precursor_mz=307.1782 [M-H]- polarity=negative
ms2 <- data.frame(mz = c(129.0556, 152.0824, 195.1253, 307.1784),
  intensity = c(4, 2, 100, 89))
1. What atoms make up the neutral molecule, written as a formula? C15H24N4O3
2. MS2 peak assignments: 195.1253 C9H15N4O-; 129.0556 C6H9O3-
3. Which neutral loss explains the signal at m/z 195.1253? C6H8O2
4. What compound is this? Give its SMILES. CCCc1n[nH]c(C2CN(C(=O)COCC3CC3)CCO2)n1
5. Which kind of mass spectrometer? Bruker timsTOF Pro 2
6. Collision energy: 20 eV
7. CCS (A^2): 175.7
